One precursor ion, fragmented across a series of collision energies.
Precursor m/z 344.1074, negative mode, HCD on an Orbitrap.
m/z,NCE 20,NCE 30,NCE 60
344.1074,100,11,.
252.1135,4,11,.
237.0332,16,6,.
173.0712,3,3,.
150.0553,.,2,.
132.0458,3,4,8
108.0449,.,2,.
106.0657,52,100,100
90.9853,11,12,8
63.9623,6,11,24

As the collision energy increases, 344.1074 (C17H18N3O3S-) gives way to 106.0657 (C7H8N-) as the dominant ion.
Question: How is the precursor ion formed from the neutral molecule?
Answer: [M-H]-
Question: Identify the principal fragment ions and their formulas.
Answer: 252.1135 C15H14N3O-; 237.0332 C10H9N2O3S-; 106.0657 C7H8N-; 90.9853 C2H3O2S-; 63.9623 O2S-
Question: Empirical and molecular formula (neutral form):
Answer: C17H19N3O3S
Question: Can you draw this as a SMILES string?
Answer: Cc1ccc(CC(=O)Nc2cccc(N3CCCS3(=O)=O)c2)cn1
